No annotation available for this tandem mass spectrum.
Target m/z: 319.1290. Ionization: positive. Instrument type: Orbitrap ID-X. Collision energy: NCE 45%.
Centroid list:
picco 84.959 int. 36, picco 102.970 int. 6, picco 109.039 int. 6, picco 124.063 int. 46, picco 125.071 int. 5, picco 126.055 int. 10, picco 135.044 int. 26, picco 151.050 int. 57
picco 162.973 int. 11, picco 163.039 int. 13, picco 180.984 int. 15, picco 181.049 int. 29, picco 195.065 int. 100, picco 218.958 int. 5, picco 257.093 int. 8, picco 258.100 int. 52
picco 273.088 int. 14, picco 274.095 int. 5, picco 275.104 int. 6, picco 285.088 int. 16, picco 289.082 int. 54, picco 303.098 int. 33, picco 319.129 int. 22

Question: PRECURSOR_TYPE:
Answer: [M+H]+
Question: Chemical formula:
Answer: C16H18N2O5
Question: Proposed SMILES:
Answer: COc1ccc(NC(=O)c2cc(OC)c(OC)c(OC)c2)cn1
Question: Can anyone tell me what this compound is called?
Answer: 3,4,5-trimethoxy-N-(6-methoxypyridin-3-yl)benzamide
